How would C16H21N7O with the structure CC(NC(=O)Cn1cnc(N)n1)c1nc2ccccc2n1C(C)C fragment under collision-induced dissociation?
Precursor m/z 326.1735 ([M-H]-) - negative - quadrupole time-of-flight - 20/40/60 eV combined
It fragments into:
Major (> 30 %): m/z 117.046 [C7H5N2-] / 284.126 [C13H14N7O-] / 326.173 [C16H20N7O-]
Moderate (5–30 %): m/z 160.088 [C9H10N3-] / 185.060
Minor (≤ 5 %): m/z 142.041 / 143.061 [C9H7N2-] / 159.093 [C10H11N2-]
Ion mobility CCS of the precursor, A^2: 182.1
